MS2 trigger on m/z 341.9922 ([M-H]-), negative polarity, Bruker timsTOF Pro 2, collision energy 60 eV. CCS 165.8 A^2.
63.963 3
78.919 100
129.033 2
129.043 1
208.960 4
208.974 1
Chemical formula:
C12H14BrN3O2S
Top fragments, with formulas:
78.919 Br-
Q: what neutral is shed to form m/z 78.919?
C12H13N3O2S
Enter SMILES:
c1(Br)c(NS(=O)(=O)CCCC=C)ncc2[nH]ccc12
